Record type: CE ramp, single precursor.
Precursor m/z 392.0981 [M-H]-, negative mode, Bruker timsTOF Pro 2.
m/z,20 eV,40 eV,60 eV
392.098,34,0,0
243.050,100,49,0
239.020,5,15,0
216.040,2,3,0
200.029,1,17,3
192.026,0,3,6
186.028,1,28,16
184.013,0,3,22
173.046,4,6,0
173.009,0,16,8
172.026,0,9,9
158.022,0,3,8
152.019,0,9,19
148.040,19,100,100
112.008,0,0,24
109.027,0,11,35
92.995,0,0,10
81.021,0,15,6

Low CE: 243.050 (C9H6F3N4O-) most intense. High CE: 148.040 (C8H6NO2-) most intense.
FRAGMENTS	243.050 C9H6F3N4O-; 239.020 C9H2F3N4O-; 148.040 C8H6NO2-
FORMULA	C17H14F3N5O3
SMILES	COc1ccc(-n2ncc(C(=O)Nc3cc(C)ccc3O)c2C(F)(F)F)nn1
